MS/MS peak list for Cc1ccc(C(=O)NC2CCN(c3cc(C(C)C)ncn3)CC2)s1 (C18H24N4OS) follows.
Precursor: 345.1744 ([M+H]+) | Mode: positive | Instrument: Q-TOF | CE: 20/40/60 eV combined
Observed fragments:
strong (>30%): 125.0064 [C6H5OS+] 345.1767 [C18H25N4OS+]
medium (5-30%): 150.1034 [C8H12N3+] 204.1504 [C12H18N3+]
weak (<5%): 134.0726 [C7H8N3+] 135.0801 176.1190 [C10H14N3+]
